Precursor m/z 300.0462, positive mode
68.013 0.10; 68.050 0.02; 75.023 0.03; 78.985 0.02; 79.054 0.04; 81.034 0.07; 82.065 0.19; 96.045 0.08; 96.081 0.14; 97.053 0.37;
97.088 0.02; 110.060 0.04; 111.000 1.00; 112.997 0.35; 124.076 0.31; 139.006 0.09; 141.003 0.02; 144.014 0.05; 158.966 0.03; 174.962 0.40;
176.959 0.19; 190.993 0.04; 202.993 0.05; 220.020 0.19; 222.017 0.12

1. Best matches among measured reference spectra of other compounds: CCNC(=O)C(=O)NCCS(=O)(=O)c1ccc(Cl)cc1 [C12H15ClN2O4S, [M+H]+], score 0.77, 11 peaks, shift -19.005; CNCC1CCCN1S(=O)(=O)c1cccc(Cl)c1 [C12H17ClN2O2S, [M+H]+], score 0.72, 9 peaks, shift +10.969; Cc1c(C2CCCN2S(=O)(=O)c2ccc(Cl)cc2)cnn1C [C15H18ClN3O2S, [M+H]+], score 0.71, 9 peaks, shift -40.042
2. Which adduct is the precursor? [M+H]+
3. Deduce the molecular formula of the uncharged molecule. C13H14ClNO3S
4. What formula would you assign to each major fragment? 174.962 C6H4ClO2S+; 111.000 C6H4Cl+; 97.053 C5H7NO+
5. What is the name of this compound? N-[2-(4-chlorobenzenesulfonyl)ethyl]pent-4-ynamide
6. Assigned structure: C#CCCC(=O)NCCS(=O)(=O)c1ccc(Cl)cc1
7. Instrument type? Bruker timsTOF Pro 2
8. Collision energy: 40 eV
9. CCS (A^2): 166.3
